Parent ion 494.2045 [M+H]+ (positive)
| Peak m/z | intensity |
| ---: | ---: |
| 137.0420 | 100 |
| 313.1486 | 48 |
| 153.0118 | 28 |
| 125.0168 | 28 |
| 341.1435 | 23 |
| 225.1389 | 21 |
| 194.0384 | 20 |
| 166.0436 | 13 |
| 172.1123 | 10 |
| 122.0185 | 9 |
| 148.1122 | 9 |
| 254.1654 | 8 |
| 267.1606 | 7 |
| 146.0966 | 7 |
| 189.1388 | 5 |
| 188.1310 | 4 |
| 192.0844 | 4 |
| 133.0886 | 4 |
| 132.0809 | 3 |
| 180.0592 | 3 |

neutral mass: 493.1970
formula: C26H31N5OS2
fragments: 341.1435 C18H21N4OS+, 313.1486 C17H21N4S+, 153.0118 C6H5N2OS+, 137.0420 C8H9S+, 125.0168 C5H5N2S+
smiles: CSc1ccc(CNC(=O)CSc2nccc(N3CCN(c4cc(C)ccc4C)CC3)n2)cc1
instrument: Orbitrap ID-X
collision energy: 60% (normalized)
